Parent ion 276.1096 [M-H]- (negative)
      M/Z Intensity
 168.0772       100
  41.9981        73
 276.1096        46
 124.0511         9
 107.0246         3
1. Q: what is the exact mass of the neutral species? 277.1175
2. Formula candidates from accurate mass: C7H16ClN9O (+0.9 ppm), C12H15N5O3 (-2.2 ppm), C11H19NO7 (+2.6 ppm); 9 CHNOPSFCl formulas within 5 ppm
3. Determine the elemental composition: C12H15N5O3
4. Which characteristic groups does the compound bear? amide, piperidine, pyrazole
5. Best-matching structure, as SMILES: O=C(Cc1ccn[nH]1)N1CCC(c2n[nH]c(=O)o2)CC1
6. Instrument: Orbitrap ID-X
7. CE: NCE 20/30/60 merged
